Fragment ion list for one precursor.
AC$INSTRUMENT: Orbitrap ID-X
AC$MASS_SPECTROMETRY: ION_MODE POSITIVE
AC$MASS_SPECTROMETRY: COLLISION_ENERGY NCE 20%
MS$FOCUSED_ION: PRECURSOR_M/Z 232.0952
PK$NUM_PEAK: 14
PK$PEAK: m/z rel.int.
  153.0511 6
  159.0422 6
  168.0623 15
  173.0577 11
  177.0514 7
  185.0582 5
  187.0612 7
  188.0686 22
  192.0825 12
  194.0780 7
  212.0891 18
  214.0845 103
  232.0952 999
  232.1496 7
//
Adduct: [M+H]+
Neutral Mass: 231.0871
Formula: C11H12F3NO
Rdbe: 5
Groups: secondary amine; benzene ring; morpholine; trifluoromethyl
Smiles: FC(F)(F)c1cccc(C2CNCCO2)c1
Name: Flumexadol
